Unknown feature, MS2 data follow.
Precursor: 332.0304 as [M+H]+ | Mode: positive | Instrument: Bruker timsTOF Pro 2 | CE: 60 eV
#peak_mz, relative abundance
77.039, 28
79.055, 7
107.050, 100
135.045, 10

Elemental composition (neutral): C14H9ClF3NO3
Putative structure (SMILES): O=C(O)c1ccc(Cn2cc(C(F)(F)F)cc(Cl)c2=O)cc1
